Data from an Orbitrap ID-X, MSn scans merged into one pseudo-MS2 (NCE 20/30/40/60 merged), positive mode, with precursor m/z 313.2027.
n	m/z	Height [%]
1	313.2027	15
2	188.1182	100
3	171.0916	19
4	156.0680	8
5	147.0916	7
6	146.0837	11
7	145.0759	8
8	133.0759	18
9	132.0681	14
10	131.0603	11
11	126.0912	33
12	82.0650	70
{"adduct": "[M+H]+", "candidate_formulas": "C18H24N4O (+1.3 ppm), C14H29FO6 (+1.9 ppm), C8H22F2N10O (+2.6 ppm); 10 CHNOPSFCl formulas within 5 ppm", "formula": "C18H24N4O", "fragments": "188.1182 C11H14N3+, 126.0912 C7H12NO+, 82.0650 C5H8N+", "smiles": "Cc1cc(C)n(-c2ccccc2NC(=O)CCC2CCNC2)n1"}
